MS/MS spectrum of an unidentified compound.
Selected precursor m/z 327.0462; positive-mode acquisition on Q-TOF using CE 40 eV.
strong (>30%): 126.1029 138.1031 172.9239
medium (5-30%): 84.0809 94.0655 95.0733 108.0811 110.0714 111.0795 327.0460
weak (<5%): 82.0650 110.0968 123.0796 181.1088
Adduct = [M+H]+
Formula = C12H15BrN4O2
Smiles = CC(C)c1nnc(CNC(=O)c2occc2Br)n1C
